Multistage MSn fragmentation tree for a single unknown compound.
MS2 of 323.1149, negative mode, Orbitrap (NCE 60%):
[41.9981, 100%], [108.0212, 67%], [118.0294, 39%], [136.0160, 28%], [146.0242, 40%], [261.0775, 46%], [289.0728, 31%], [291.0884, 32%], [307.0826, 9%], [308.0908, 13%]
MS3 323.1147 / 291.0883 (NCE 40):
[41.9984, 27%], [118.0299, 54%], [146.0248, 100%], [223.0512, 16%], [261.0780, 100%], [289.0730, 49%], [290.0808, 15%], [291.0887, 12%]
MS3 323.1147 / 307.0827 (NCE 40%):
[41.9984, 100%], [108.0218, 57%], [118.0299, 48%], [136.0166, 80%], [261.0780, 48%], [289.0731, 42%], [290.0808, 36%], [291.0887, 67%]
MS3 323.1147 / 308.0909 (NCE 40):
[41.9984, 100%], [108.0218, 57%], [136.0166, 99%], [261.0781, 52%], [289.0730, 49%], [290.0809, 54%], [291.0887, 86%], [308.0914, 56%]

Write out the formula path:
C17H15N4O3-, minus CH4O gives C16H11N4O2-
C17H15N4O3-, minus CH4 gives C16H11N4O3-
C17H15N4O3-, minus CH3 gives C16H12N4O3-
ADDUCT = [M-H]-
FORMULA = C17H16N4O3
SMILES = COc1ccc(O)c(C(=O)NCc2ccc(-n3ccnc3)nc2)c1
